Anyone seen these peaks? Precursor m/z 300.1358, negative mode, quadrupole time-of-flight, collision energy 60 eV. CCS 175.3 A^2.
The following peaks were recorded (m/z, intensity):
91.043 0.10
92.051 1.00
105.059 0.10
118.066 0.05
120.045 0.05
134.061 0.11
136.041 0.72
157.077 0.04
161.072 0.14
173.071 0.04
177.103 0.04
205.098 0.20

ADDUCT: [M-H]-
FORMULA: C16H19N3O3
SMILES: N#CCCCC(=O)Nc1cccc(C(=O)N2CCOCC2)c1
NAME: 4-cyano-N-[3-(morpholine-4-carbonyl)phenyl]butanamide
